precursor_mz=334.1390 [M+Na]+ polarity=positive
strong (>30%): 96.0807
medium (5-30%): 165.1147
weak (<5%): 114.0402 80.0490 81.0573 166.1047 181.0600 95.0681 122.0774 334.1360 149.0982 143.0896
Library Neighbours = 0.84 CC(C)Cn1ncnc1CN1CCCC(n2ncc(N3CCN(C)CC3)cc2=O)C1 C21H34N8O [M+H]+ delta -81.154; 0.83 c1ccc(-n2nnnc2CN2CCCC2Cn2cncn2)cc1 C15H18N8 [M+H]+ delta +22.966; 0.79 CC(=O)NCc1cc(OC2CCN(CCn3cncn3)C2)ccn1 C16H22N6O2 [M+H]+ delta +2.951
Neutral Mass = 311.1495
Formula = C15H17N7O
Smiles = c1ncn(CC2CCCN2Cc2nc(-c3ccccn3)no2)n1
Instrument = Bruker timsTOF Pro 2
Collision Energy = 40 eV
Ccs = 171.4
